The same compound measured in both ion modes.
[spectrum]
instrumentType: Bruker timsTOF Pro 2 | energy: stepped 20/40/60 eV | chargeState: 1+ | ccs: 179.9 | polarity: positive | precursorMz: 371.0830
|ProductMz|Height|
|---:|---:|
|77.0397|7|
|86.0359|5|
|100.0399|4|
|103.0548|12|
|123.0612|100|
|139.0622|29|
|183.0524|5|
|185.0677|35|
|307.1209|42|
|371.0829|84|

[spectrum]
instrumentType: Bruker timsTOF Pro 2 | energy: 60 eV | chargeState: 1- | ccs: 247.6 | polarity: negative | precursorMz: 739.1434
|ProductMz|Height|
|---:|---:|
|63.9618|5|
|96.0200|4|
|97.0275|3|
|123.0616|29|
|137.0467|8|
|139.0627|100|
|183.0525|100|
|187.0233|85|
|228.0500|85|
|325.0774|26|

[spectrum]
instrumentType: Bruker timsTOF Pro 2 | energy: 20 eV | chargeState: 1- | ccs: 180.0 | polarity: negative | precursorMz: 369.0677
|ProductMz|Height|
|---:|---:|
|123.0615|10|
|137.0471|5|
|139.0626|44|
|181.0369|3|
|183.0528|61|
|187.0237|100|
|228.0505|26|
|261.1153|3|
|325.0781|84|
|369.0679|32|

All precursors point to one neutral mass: 370.0757 from 371.0830 as [M+H]+; 370.0753 from 739.1434 as [2M-H]-; 370.0750 from 369.0677 as [M-H]-.
FORMULA: C14H15FN4O5S
FRAGMENTS: from the [2M-H]- precursor, 228.0500 C10H11FNO2S-, 183.0525 C6H7N4O3-, 139.0627 C5H7N4O-, 137.0467 C5H5N4O-, 123.0616 C8H8F-
SMILES: Cc1ccc(CS(=O)(=O)N2Cc3n[nH]c(=O)n3CC2C(=O)O)cc1F
